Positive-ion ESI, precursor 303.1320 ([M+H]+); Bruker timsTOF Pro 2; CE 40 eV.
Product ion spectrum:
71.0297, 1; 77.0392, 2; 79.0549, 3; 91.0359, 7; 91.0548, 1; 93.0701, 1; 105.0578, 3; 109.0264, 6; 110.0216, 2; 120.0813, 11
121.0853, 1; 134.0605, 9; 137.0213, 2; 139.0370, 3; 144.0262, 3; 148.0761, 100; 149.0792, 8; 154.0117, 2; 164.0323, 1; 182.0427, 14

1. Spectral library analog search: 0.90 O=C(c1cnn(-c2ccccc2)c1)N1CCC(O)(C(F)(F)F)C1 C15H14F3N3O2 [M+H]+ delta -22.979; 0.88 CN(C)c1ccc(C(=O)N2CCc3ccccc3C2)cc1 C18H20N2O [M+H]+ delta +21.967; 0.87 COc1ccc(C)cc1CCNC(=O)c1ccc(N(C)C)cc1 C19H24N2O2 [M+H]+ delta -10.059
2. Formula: C14H17F3N2O2
3. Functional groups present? amide; alcohol; aniline nitrogen; benzene ring; pyrrolidine; trifluoromethyl
4. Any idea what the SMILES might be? CN(C)c1ccc(C(=O)N2CCC(O)(C(F)(F)F)C2)cc1
